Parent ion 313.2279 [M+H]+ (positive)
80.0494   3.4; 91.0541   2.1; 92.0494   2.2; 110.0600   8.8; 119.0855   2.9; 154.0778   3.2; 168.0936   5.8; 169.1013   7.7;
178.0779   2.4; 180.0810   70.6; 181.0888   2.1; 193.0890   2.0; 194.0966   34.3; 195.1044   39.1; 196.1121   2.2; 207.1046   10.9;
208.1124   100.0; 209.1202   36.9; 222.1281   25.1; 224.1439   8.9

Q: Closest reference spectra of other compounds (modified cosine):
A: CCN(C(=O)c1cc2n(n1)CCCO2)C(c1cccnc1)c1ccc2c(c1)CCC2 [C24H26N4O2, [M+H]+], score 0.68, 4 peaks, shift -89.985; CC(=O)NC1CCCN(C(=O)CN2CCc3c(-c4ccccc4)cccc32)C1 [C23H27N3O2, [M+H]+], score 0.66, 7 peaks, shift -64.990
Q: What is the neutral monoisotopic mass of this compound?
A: 312.2202
Q: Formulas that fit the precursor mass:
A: C12H30ClFN6 (+0.6 ppm), C20H28N2O (+1.5 ppm), C10H26F2N8O (+2.8 ppm), C18H33O2P (-3.8 ppm), C10H29FN8S (-4.4 ppm); 7 CHNOPSFCl formulas within 5 ppm
Q: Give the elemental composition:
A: C20H28N2O
Q: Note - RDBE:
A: 8
Q: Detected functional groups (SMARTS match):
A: tertiary amine, benzene ring, pyridine
Q: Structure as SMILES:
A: CCc1cccc(CC)c1C(OCCN(C)C)c1ccncc1
Q: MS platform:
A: Orbitrap ID-X
Q: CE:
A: NCE 60%
